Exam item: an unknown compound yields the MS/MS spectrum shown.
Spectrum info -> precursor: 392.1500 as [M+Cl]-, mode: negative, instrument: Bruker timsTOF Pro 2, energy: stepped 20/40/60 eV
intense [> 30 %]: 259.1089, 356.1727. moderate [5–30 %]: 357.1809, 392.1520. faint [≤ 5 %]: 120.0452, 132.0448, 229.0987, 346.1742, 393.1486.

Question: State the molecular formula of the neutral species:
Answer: C18H23N5O3
Question: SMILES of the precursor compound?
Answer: Cn1cnnc1CC1(O)CCCN(Cc2ccc3c(c2)NC(=O)CO3)C1
